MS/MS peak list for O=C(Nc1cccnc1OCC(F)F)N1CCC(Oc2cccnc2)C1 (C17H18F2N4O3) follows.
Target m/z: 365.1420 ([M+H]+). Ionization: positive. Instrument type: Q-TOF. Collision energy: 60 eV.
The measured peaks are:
>30%	96.045
5-30%	70.066 [C4H8N+]; 78.035; 120.045; 136.027; 137.035 [C6H5N2O2+]
<5%	68.051 [C4H6N+]; 91.030; 92.050; 119.025; 133.053; 181.042; 201.048 [C8H7F2N2O2+]
CCS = 174.1
